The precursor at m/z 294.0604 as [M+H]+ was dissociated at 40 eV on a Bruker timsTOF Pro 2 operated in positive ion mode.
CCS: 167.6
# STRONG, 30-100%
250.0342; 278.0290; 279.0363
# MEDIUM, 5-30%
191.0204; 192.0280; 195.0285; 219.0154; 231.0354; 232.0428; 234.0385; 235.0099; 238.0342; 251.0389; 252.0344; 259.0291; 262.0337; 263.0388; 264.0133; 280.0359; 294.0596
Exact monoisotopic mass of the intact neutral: 293.0522. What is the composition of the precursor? C14H13FNO3S+. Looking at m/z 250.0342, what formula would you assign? C12H9FNO2S+. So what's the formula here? C14H12FNO3S. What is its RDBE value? 9. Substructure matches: ester, methoxy, benzene ring, thiazole, aryl fluoride. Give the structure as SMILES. COC(=O)c1cnc(C=Cc2ccc(OC)c(F)c2)s1.
